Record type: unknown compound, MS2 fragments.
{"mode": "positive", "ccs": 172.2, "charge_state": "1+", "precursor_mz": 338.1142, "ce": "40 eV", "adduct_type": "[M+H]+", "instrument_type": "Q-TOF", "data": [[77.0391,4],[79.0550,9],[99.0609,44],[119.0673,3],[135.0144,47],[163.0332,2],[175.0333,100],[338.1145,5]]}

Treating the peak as [M+H]+ leaves a neutral of 338.1142 - 1.0073 = 337.1069 Da.
Searched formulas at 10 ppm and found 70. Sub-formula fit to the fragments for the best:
C13H18F3N3O2S -0.8 ppm, 100%
C15H16FN3O5 -1.4 ppm, 100%
C16H17F2N3OS +2.6 ppm, 100%
C12H17F2N3O6 -4.8 ppm, 100%
C13H15F4N3O3 +5.8 ppm, 100%
Coverage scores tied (C16H17F2N3OS, C15H16FN3O5); formula set to C16H17F2N3OS (+2.6 ppm, RDBE 9).
Candidate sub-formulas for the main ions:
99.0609 C6H8F+, loss of C10H10FN3OS
77.0391 C6H5+, loss of C10H13F2N3OS
Candidate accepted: C1CCC(C(=O)NCc2nc(-c3ccccn3)cs2)(C(F)F)C1, C16H17F2N3OS.
